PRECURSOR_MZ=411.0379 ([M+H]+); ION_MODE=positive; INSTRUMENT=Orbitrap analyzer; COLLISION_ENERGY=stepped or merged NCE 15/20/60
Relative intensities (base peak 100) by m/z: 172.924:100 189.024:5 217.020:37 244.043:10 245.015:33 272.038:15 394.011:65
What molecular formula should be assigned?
C17H19BrN2O3S
Structure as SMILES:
N(C(=O)c1ccc(Br)o1)c1sc2c(c1C(N)=O)CCC(CCC)C2
